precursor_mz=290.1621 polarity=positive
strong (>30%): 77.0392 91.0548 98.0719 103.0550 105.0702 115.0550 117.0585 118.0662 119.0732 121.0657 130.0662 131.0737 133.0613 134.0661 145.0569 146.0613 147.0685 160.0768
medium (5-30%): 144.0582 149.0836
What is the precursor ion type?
[M+H]+
Top-ranked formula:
C14H19N5O2
Product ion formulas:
131.0737 C9H9N+, 130.0662 C9H8N+, 91.0548 C7H7+
Degrees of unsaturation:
8
Annotated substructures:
methoxy, tertiary amine, benzene ring, morpholine
Any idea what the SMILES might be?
COc1cccc(C2CN(Cc3nnn(C)n3)CCO2)c1
MS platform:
Bruker timsTOF Pro 2
Which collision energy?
60 eV
